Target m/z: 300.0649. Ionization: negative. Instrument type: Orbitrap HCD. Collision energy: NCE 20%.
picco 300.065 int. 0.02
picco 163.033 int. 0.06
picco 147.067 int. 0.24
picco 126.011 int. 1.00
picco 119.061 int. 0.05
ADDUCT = [M-H]-
FORMULA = C14H12ClN5O
FRAGMENTS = 147.067 C7H7N4-; 126.011 C6H5ClN-; 119.061 C7H7N2-
SMILES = Cn1nnc2cc(NC(=O)Nc3ccc(Cl)cc3)ccc21
NAME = N-(4-chlorophenyl)-N'-(1-methyl-1H-1,2,3-benzotriazol-5-yl)urea
